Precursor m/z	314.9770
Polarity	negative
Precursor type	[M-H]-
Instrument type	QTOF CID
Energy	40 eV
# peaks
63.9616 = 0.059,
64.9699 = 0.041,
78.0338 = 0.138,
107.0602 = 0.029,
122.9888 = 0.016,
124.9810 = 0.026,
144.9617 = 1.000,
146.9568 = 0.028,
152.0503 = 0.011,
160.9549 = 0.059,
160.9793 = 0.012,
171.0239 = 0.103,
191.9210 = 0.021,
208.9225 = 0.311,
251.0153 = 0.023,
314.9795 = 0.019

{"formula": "C12H10Cl2N2O2S", "smiles": "O=S(=O)(NCc1cccnc1)c1ccc(Cl)c(Cl)c1"}
